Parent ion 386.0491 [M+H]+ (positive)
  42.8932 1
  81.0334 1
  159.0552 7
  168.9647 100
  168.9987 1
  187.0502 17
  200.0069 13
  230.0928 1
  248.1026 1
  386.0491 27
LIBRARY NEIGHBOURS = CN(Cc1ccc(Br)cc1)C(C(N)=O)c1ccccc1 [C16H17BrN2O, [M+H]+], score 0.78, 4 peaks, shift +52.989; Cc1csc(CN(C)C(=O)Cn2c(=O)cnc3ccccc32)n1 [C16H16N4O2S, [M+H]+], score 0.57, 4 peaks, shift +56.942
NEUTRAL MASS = 385.0426
FORMULA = C18H16BrN3O2
FRAGMENTS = 200.0069 C8H11BrN+, 187.0502 C10H7N2O2+, 168.9647 C7H6Br+
SMILES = CN(Cc1ccccc1Br)C(=O)Cc1n[nH]c(=O)c2ccccc12
INSTRUMENT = Orbitrap ID-X
COLLISION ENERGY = NCE 20%
